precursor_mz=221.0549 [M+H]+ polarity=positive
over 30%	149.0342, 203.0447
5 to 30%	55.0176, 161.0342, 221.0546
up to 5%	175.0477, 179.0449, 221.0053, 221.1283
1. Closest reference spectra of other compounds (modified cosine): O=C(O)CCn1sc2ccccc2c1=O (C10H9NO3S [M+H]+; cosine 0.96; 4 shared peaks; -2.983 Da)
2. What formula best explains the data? C10H8N2O4
3. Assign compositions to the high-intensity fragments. 203.0447 C10H7N2O3+; 161.0342 C8H5N2O2+; 149.0342 C7H5N2O2+; 55.0176 C3H3O+
4. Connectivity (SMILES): O=C(O)CCN1C(=O)c2cccnc2C1=O
5. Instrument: Orbitrap ID-X
6. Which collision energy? NCE 15
